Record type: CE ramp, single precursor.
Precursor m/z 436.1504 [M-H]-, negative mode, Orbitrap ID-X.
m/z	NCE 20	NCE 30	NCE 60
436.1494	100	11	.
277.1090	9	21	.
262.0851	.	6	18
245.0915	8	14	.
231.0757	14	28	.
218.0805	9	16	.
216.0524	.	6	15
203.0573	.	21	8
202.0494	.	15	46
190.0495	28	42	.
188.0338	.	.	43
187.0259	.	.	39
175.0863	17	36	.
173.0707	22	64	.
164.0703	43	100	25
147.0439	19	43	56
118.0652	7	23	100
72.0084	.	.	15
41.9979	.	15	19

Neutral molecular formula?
C23H23N3O6
Assigned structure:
COc1ccc(-c2ccc(=O)n(CC(=O)NC(Cc3ccccc3)C(=O)O)n2)cc1OC
